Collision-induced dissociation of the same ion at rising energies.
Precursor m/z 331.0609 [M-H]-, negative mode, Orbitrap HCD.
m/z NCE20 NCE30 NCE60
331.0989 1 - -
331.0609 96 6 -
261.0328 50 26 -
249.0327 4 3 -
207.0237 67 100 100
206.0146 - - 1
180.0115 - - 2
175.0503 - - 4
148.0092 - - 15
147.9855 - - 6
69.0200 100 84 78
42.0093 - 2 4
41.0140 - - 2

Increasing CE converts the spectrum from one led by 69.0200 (CHN4-) to one led by 207.0237 (C9H7N2O2S-).
{"fragments": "261.0328 C12H9N2O3S-, 207.0237 C9H7N2O2S-, 69.0200 CHN4-", "formula": "C13H12N6O3S", "smiles": "COC(=O)c1ccc2nc(NC(=O)CCn3cnnn3)sc2c1"}
